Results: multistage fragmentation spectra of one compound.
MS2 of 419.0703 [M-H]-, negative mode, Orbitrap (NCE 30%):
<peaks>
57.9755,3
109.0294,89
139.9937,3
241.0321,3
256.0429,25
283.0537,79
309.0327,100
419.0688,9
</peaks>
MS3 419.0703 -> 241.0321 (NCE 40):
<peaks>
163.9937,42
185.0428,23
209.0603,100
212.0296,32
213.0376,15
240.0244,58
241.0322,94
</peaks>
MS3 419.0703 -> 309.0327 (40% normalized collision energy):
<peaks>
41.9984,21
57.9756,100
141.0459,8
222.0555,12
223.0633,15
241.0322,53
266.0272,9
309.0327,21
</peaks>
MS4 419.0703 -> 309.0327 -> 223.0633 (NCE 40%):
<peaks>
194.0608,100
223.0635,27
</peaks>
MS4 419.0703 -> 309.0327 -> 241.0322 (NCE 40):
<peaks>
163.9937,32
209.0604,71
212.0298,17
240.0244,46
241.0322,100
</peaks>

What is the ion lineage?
C22H15N2O5S- -(C6H6O2)-> C16H9N2O3S-
- Molecular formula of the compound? C22H16N2O5S
- Name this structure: COH29
- Annotation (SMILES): O=C(Nc1nc(-c2ccc(O)c(O)c2)c(-c2ccccc2)s1)c1ccc(O)c(O)c1
